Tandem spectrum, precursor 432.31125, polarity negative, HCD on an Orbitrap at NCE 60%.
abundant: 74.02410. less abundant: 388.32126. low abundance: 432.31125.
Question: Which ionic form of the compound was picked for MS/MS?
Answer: [M-H]-
Question: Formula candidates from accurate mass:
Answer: C27H44FNS (+1.6 ppm), C26H43NO4 (-1.6 ppm), C23H44FNO5 (-4.2 ppm), C22H39N7O2 (+4.6 ppm); 12 CHNOPSFCl formulas within 5 ppm
Question: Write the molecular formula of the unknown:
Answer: C26H43NO4
Question: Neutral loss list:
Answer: CO2 (carbon dioxide) to 388.32126
Question: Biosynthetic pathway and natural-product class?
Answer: Terpenoids; Steroids
Question: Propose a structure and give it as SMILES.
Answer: CC(CCC(=O)NCC(=O)O)C1CCC2C3CCC4CC(O)CCC4(C)C3CCC12C
Question: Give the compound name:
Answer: Glycolithocholic acid
